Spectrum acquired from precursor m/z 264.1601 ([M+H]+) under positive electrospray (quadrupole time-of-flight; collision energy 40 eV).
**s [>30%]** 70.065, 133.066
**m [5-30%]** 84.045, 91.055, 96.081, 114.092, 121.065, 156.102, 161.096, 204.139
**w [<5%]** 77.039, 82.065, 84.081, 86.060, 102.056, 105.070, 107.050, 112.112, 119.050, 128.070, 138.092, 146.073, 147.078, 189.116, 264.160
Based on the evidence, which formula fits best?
C15H21NO3
In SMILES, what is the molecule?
COc1ccc(C2CCN(CCC(=O)O)CC2)cc1
